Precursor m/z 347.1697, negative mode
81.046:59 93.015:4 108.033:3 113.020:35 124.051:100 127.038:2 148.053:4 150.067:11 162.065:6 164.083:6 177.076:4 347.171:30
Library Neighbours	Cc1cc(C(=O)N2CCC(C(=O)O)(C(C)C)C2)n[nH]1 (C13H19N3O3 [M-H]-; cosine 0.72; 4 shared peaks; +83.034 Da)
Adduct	[M-H]-
Neutral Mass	348.1762
Formula	C18H22F2N4O
Smiles	Cc1nc(C(=O)NC2CCN(C(C)C)C2c2ccc(F)c(F)c2)c[nH]1
Instrument	Bruker timsTOF Pro 2
Collision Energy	40 eV
Ccs	188.0
